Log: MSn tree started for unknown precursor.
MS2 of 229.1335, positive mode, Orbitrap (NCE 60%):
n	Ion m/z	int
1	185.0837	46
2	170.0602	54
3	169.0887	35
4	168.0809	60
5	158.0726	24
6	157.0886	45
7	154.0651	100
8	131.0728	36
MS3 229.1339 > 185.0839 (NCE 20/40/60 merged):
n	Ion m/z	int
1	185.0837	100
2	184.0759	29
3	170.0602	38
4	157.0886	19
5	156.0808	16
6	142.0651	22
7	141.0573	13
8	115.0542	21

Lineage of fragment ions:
C14H17N2O+ -(C2H6N)-> C12H11NO+
adduct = [M+H]+
formula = C14H16N2O
class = Indoles and derivatives / Indoles
smiles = COc1ccc2[nH]cc(C3=CCNCC3)c2c1
